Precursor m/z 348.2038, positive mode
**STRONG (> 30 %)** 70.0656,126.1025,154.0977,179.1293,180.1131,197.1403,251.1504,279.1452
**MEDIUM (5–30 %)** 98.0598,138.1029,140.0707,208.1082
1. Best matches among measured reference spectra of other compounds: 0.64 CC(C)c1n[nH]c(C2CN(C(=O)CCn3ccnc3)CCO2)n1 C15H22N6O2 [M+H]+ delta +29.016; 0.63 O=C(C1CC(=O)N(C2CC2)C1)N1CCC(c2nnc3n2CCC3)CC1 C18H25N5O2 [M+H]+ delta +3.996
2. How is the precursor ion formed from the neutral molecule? [M+H]+
3. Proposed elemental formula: C17H25N5O3
4. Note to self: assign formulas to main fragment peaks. 279.1452 C13H19N4O3+; 251.1504 C12H19N4O2+; 197.1403 C9H17N4O+; 180.1131 C9H14N3O+; 179.1293 C9H15N4+; 154.0977 C7H12N3O+; 126.1025 C6H12N3+; 70.0656 C4H8N+
5. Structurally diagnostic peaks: 70.0656 = pyrrolinium (proline/pyrrolidine immonium)
6. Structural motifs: amide; lactam; morpholine
7. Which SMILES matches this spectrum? CCCc1n[nH]c(C2CN(C(=O)C3CC(=O)N(C4CC4)C3)CCO2)n1
8. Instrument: Bruker timsTOF Pro 2
9. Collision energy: 40 eV
10. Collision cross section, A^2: 178.6
